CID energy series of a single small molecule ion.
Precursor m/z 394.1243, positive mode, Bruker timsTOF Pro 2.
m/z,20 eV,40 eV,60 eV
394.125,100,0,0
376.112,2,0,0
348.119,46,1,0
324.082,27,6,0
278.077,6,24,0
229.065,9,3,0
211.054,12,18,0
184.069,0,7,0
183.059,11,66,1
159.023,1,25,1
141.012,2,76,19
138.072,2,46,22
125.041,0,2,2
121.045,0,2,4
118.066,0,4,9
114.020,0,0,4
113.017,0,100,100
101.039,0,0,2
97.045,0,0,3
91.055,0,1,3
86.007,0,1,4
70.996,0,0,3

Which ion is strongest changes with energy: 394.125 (C18H21FN3O4S+) at the low end, 113.017 (C4H5N2S+) at the high end.
By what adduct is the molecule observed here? [M+H]+. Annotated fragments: 348.119 C17H19FN3O2S+, 324.082 C14H15FN3O3S+, 278.077 C13H13FN3OS+, 138.072 C8H9FN+, 113.017 C4H5N2S+. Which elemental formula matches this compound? C18H20FN3O4S. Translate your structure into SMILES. CC(C)C(=O)Nc1nc(CC(=O)NC(Cc2ccc(F)cc2)C(=O)O)cs1. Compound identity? 3-(4-fluorophenyl)-2-{2-[2-(2-methylpropanamido)-1,3-thiazol-4-yl]acetamido}propanoic acid.
